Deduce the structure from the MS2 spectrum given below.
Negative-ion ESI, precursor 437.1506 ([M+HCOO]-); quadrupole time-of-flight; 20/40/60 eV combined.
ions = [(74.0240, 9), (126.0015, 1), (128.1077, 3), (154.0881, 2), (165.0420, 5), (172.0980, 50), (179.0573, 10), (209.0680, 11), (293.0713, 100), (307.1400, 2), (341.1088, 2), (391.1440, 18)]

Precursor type [M+HCOO]-; M(neutral) = 437.1506 - 44.9982 = 392.1524 Da.
Mass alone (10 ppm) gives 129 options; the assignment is C18H24N4O4S, error +1.5 ppm, RDBE 9.
Explained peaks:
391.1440 C18H23N4O4S-, loss of formic acid from the adduct (CH2O2)
293.0713 C12H13N4O3S-, loss of C7H12O3
209.0680 C8H9N4O3-, loss of C11H16O3S
179.0573 C7H7N4O2-, loss of C12H18O4S
Candidate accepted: CC(C)(C)CC(=O)NCC(=O)N1CCOCC1c1nnc(-c2cccs2)o1, C18H24N4O4S.
